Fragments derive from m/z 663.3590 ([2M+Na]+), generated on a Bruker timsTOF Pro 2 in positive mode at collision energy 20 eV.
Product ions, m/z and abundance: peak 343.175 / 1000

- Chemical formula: C16H24N4O3
- Major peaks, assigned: 343.175 C16H24N4NaO3+
